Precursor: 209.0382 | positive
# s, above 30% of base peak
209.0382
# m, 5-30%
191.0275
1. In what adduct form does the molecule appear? [M+H]+
2. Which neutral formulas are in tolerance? C7H2F2N6 (+0.1 ppm), C9H8N2O2S (+1.3 ppm), C7H10FO4P (+4.1 ppm); 6 CHNOPSFCl formulas within 5 ppm
3. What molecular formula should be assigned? C9H8N2O2S
4. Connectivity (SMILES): s1cnc(C)c1-c1c[nH]cc1C(=O)O
5. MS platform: Orbitrap ID-X
6. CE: NCE 20
